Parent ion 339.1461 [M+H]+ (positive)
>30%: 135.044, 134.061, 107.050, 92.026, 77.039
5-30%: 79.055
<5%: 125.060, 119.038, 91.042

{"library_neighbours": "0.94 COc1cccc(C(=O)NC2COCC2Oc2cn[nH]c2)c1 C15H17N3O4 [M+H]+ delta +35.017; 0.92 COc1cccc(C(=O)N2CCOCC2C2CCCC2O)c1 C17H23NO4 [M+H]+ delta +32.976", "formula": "C18H18N4O3", "smiles": "COc1ccc(-c2nc(CNC(=O)c3cccc(OC)c3)n[nH]2)cc1", "instrument": "Bruker timsTOF Pro 2", "collision_energy": "60 eV", "ccs": "185.9"}
